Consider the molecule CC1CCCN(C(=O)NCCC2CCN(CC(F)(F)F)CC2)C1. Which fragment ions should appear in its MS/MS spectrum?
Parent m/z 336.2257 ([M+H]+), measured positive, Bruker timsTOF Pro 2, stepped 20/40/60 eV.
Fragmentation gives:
abundant (over 30%): 336.2264 [C16H29F3N3O+]; 237.1222 [C10H16F3N2O+]; 126.0921 [C7H12NO+]; 100.1129 [C6H14N+]. less abundant (5 to 30%): 194.1159 [C9H15F3N+]; 98.0973 [C6H12N+]; 84.0822 [C5H10N+]; 83.0863 [C6H11+]. low abundance (up to 5%): 112.0375 [C3H5F3N+].
Ion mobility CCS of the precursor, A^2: 171.6
